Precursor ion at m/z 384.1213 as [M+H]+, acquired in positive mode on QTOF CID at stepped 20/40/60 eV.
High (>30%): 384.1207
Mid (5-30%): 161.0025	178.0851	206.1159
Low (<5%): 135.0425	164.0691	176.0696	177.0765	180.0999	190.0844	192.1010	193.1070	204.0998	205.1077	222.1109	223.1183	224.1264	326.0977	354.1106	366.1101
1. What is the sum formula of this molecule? C14H20F3N3O4S
2. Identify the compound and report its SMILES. Cc1onc(N)c1S(=O)(=O)N1CCC(C(F)(F)F)C2(CCOCC2)C1
3. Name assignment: 5-methyl-4-{[5-(trifluoromethyl)-9-oxa-2-azaspiro[5.5]undecan-2-yl]sulfonyl}-1,2-oxazol-3-amine
